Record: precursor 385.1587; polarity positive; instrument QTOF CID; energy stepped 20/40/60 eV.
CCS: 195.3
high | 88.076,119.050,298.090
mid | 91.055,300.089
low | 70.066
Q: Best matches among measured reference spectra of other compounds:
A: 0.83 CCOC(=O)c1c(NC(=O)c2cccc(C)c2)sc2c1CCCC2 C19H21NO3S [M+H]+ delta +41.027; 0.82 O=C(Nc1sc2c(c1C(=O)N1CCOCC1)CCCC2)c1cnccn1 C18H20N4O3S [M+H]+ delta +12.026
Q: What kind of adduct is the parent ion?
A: [M+H]+
Q: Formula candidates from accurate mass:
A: C21H24N2O3S (+1.7 ppm), C20H29ClO3S (-3.0 ppm), C13H28N4O5S2 (+3.4 ppm), C15H26F2N2O5S (-4.2 ppm), C18H25F5OS (-8.3 ppm); 112 CHNOPSFCl formulas within 10 ppm
Q: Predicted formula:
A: C21H24N2O3S
Q: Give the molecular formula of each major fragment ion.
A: 298.090 C17H16NO2S+; 119.050 C8H7O+; 91.055 C7H7+; 88.076 C4H10NO+
Q: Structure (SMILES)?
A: N1(C(=O)c2c(NC(=O)c3ccc(C)cc3)sc3c2CCCC3)CCOCC1
